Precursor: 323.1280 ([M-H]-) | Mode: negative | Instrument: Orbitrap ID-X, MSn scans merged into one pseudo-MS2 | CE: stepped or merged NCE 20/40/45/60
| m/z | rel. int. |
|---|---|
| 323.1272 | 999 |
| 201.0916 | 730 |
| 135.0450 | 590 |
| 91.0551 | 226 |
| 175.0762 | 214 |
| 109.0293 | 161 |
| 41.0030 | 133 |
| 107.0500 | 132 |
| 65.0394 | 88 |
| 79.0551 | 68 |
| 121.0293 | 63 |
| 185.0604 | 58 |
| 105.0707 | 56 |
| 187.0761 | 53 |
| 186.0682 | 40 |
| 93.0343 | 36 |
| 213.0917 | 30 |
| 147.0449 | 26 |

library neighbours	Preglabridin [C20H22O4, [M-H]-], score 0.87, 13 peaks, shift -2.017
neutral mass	324.1362
formula	C20H20O4
class	Phenylpropanoids and polyketides > Isoflavonoids > Pyranoisoflavonoids
smiles	CC1(C)C=Cc2c(ccc3c2OCC(c2ccc(O)cc2O)C3)O1
name	Glabridin
main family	Fabaceae
